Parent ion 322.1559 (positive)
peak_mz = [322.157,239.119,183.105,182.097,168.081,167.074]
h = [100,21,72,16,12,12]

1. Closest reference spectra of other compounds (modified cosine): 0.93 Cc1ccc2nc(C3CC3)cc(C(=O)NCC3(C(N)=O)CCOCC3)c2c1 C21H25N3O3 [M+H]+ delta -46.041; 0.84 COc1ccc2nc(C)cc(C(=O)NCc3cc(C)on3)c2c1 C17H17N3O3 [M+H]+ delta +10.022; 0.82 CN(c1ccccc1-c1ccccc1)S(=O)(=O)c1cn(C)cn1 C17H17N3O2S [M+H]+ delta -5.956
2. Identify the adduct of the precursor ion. [M+H]+
3. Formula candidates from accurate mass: C8H22ClF2N7O2 (-1.7 ppm), C19H19N3O2 (+2.8 ppm), C9H17F2N9O2 (+4.0 ppm), C16H20F5N (-9.2 ppm); 34 CHNOPSFCl formulas within 10 ppm
4. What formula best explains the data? C19H19N3O2
5. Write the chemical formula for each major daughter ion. 239.119 C15H15N2O+; 183.105 C13H13N+; 182.097 C13H12N+; 168.081 C12H10N+; 167.074 C12H9N+
6. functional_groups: amide, alcohol, nitrile, benzene ring, pyridine
7. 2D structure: Cc1ccc2nc(C3CC3)cc(C(=O)N3CC(O)(CC#N)C3)c2c1
8. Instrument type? Bruker timsTOF Pro 2
9. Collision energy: stepped 20/40/60 eV
10. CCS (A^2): 178.8
